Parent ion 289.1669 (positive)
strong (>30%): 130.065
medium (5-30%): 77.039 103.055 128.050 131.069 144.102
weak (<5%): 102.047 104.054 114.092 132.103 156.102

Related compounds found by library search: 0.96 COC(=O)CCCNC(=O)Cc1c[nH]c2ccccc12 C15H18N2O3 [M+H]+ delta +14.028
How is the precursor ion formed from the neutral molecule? [M+H]+
Formulas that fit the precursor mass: C12H21FN4O3 (-0.5 ppm), C15H20N4O2 (+3.5 ppm), C12H24ClF3N2 (+5.6 ppm); 17 CHNOPSFCl formulas within 10 ppm
Give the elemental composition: C15H20N4O2
Which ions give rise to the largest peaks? 144.102 C7H14NO2+; 114.092 C6H12NO+; 77.039 C6H5+
Hallmark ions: 77.039 = phenyl
SMILES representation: CC1(CO)COCCN1Cc1cn(-c2ccccc2)nn1
Instrument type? Bruker timsTOF Pro 2
Energy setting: 40 eV
